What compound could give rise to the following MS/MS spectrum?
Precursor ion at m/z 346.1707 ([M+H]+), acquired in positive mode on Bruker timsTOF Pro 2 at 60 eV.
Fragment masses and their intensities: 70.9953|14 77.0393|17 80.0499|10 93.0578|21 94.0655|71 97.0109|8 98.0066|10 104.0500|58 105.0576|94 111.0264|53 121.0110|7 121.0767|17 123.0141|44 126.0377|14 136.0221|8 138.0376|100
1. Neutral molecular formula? C17H23N5OS
2. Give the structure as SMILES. CN1C(=O)CC(CNCc2cnc(C3CC3)s2)C1c1cnn(C)c1
